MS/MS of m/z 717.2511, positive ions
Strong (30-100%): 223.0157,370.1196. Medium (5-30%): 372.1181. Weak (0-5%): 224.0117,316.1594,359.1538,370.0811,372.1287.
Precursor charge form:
[2M+Na]+
Which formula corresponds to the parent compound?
C17H21N3O3S
Substructures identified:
amide; sulfonamide; benzene ring
Output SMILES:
Cc1ccc2c(c1)N(C(=O)c1[nH]c(C)c(S(N)(=O)=O)c1C)CCC2
MS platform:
Bruker timsTOF Pro 2
CE:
40 eV
Collision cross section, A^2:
258.5
